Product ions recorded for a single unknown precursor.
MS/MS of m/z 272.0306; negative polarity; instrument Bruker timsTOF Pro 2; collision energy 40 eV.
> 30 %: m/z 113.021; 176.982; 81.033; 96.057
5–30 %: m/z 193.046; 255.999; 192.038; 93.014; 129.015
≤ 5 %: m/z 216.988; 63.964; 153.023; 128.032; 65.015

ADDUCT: [M-H]-
FORMULA: C10H9F2N3O2S
GROUPS: aniline nitrogen; sulfonamide; benzene ring; pyrazole; aryl fluoride
SMILES: Cn1ccc(NS(=O)(=O)c2ccc(F)c(F)c2)n1
